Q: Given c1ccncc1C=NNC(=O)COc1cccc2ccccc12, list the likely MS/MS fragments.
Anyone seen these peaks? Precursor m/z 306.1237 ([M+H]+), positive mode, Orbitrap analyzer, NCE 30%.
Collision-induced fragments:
m/z:163.0739 | height:1000 | ann:C8H9N3O+; m/z:105.0445 | height:721 | ann:C6H5N2+; m/z:162.0660 | height:715 | ann:C8H8N3O+; m/z:122.0711 | height:656 | ann:C6H8N3+; m/z:79.0415 | height:629 | ann:C5H5N+; m/z:157.0646 | height:543 | ann:C11H9O+; m/z:106.0650 | height:293
